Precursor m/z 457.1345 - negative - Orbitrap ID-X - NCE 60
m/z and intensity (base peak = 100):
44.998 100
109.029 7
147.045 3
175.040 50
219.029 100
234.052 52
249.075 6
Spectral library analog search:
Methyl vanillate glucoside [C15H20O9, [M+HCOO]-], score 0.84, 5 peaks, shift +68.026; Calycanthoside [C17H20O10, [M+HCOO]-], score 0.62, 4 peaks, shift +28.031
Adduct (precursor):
[M+HCOO]-
Neutral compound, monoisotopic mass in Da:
412.1369
Anyone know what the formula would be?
C19H24O10
What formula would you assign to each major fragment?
249.075 C13H13O5-, 234.052 C12H10O5-, 109.029 C6H5O2-, 44.998 CHO2-
Double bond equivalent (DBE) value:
8
Report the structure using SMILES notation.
COc1cc(C)c2c(OC)c(C)c(=O)oc2c1OC1OC(CO)C(O)C(O)C1O
